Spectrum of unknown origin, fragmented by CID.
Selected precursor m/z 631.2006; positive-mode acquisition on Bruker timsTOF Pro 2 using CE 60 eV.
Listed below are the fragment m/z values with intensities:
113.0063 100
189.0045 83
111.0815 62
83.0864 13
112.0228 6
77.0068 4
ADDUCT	[2M+H]+
FORMULA	C14H21NO3S2
SMILES	CCCC1CC1C(=O)NCc1ccc(S(=O)(=O)CC)s1
